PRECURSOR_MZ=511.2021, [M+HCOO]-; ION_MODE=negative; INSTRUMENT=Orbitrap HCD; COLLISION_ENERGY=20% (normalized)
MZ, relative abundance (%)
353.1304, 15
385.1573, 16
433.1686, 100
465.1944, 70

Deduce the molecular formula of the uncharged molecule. C25H30N4O3S. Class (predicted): Carboxylic acids and derivatives / Amino acids, peptides, and analogues. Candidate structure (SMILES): O=C(NC(CCSC)C(=O)OC)c1ccc(CNCc2cnc[nH]2)cc1-c1ccccc1C.
